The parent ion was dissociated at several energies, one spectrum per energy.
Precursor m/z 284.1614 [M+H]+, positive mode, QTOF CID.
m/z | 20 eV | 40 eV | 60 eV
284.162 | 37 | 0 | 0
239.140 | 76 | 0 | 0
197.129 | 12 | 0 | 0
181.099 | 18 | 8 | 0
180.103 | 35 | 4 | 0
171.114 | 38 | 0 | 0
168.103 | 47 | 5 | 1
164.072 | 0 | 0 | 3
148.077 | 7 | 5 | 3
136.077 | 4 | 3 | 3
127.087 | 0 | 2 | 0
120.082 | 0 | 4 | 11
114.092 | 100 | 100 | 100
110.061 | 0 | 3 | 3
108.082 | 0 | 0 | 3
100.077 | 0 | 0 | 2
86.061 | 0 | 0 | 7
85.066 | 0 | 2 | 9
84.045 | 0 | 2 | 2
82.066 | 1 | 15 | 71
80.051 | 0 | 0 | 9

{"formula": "C13H21N3O4", "smiles": "COCC1(C(N)=O)CCCN1C(=O)C1CN(C(C)=O)C1"}
